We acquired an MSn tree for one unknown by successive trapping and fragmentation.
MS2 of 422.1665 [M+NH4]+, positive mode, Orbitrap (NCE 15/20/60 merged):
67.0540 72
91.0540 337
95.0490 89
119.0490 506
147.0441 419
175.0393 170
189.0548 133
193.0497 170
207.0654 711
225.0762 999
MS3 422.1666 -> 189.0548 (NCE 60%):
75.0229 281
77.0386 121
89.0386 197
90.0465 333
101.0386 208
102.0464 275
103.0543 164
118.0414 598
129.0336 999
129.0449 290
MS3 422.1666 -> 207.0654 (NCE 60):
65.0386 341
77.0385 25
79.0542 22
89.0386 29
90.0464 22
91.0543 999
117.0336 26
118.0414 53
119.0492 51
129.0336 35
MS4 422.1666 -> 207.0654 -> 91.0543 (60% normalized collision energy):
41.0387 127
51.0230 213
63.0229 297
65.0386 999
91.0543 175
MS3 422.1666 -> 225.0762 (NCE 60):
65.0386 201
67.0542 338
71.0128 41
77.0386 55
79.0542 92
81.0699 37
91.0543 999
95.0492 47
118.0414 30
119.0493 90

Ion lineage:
C17H28NO11+ -(C6H19NO8)-> C11H9O3+
C17H28NO11+ -(C6H17NO7)-> C11H11O4+ -(C4H4O4)-> C7H7+
C17H28NO11+ -(C6H15NO6)-> C11H13O5+
FORMULA	C17H24O11
CLASS	Lipids and lipid-like molecules > Prenol lipids > Terpene glycosides
NP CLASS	Terpenoids / Monoterpenoids / Iridoids monoterpenoids
NAME	Gardenoside
SMILES	COC(=O)C1=COC(OC2OC(CO)C(O)C(O)C2O)C2C1C=CC2(O)CO
